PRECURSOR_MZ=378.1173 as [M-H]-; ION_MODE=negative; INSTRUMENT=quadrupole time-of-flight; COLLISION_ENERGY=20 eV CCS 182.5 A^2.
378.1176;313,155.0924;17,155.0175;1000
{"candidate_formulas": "C22H21NO3S (+1.0 ppm), C10H21F3N5O5P (+3.5 ppm), C16H23F2NO5S (-5.1 ppm), C11H23F2N3O7S (+5.5 ppm), C9H21Cl2F2N9O (+8.3 ppm); 117 CHNOPSFCl formulas within 10 ppm", "formula": "C22H21NO3S", "precursor_ion": "C22H20NO3S-", "smiles": "Cc1ccc(S(=O)(=O)CCC(=O)Nc2ccccc2-c2ccccc2)cc1", "name": "N-{[1,1'-biphenyl]-2-yl}-3-(4-methylbenzenesulfonyl)propanamide"}
